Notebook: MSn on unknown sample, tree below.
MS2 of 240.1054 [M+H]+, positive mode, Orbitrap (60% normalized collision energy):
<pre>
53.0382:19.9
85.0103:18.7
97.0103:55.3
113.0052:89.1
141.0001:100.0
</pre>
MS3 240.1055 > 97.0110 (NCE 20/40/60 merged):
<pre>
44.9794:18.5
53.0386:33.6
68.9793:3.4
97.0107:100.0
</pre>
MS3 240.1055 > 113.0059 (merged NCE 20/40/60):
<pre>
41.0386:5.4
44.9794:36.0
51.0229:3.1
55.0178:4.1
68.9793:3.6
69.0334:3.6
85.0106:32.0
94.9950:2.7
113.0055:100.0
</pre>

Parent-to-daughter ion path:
C12H18NO2S+ -(C7H13NO2)-> C5H5S+
C12H18NO2S+ -(C7H13NO)-> C5H5OS+
Which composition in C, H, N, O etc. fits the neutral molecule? C12H17NO2S. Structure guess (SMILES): CC1CCCCN1Cc1ccc(C(=O)O)s1.
